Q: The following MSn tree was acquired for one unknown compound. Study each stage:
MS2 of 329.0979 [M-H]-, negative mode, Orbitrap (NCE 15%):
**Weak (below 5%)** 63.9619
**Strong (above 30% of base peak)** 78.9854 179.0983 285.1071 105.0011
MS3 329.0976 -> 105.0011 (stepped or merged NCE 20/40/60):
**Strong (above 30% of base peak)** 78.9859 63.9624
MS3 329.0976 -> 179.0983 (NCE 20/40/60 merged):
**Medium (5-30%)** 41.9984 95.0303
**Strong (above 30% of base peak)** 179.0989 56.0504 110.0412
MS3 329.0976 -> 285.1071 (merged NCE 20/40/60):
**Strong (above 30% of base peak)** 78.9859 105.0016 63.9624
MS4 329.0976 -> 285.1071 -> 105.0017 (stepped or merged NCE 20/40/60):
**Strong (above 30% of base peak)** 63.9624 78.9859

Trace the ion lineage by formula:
C14H18FN2O4S- -(C11H13FN2O2)-> C3H5O2S-
C14H18FN2O4S- -(C4H6O4S)-> C10H12FN2-
C14H18FN2O4S- -(CO2)-> C13H18FN2O2S- -(C10H13FN2)-> C3H5O2S-
Assigned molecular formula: C14H19FN2O4S. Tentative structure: O=C(O)CS(=O)(=O)CCN1CCN(c2ccc(F)cc2)CC1.
